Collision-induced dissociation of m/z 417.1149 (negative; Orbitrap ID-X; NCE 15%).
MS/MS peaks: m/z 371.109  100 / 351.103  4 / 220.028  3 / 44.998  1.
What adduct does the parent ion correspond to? [M+HCOO]-
So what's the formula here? C16H19ClF2N4O2
Peak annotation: 371.109 C16H18ClF2N4O2-, 351.103 C16H17ClFN4O2-
Structure, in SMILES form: Cn1c(CNC(=O)N2CCC(F)(F)C(CO)C2)nc2cccc(Cl)c21
